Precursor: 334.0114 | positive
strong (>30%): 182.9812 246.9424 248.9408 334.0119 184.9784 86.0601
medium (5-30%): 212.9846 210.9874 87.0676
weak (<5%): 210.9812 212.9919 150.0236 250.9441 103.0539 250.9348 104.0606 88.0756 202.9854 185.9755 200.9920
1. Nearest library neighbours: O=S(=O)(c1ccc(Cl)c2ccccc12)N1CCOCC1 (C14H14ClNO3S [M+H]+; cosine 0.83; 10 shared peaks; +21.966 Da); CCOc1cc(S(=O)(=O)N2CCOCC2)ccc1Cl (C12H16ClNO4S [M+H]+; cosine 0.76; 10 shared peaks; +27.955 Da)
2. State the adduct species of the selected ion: [M+H]+
3. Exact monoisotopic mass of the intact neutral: 333.0034
4. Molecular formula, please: C12H16BrNO3S
5. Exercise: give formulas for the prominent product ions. 182.9812 C8H8Br+, 87.0676 C4H9NO+, 86.0601 C4H8NO+
6. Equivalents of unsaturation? 5
7. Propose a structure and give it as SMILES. Cc1cc(C)c(Br)cc1S(=O)(=O)N1CCOCC1
8. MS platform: Bruker timsTOF Pro 2
9. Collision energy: 20 eV
10. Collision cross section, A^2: 161.9
